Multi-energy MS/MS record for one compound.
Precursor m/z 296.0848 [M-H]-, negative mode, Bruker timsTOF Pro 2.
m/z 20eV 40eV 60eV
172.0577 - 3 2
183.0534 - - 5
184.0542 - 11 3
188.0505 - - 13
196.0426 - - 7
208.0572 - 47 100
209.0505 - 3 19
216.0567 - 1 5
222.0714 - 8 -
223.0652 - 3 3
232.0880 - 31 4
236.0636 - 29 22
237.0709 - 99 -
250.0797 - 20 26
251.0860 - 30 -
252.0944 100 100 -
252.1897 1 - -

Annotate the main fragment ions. 252.0944 C15H11FN3-; 250.0797 C15H9FN3-; 236.0636 C14H7FN3-; 232.0880 C15H10N3-
Top-ranked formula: C16H12FN3O2
Proposed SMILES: c1cc2c(C(=O)O)cc(C=Cc3ccnn3C)nc2cc1F
